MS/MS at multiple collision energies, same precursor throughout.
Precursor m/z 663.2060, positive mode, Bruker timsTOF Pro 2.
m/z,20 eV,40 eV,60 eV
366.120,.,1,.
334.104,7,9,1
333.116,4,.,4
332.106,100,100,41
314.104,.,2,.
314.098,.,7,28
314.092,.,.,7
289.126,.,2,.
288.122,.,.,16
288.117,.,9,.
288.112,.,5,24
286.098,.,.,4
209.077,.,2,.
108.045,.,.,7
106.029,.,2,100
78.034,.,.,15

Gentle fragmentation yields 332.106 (C16H18N3O3S+) as the main ion, while stronger fragmentation makes 106.029 (C6H4NO+) the main ion.
Adduct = [2M+H]+
Fragments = 332.106 C16H18N3O3S+, 106.029 C6H4NO+, 78.034 C5H4N+
Formula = C16H17N3O3S
Smiles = Cc1nc(C2CCN(C(=O)c3cccnc3)CC2)sc1C(=O)O
